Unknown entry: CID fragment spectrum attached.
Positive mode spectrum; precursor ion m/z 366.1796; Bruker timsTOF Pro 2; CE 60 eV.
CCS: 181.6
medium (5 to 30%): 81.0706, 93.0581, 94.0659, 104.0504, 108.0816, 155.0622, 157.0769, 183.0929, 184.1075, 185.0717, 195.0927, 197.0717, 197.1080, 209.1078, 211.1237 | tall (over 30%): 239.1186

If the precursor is [M+H]+, then M = 366.1796 - 1.0073 = 365.1723 Da.
55 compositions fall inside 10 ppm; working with C19H22F3N3O (+2.3 ppm; RDBE 9).
Fragment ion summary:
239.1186 C15H15N2O+, loss of C4H8F3N
209.1078 C14H13N2+, loss of C5H10F3NO
197.0717 C12H9N2O+, loss of C7H14F3N
185.0717 C11H9N2O+, loss of C8H14F3N
Structural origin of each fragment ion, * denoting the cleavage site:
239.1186 *C(=O)c1nc(-c2ccccc2)n2c1CCCCC2
209.1078 *c1nc(-c2ccccc2)n2c1CCCCC2
The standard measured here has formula C19H22F3N3O and structure CCN(CC(F)(F)F)C(=O)c1nc(-c2ccccc2)n2c1CCCCC2.
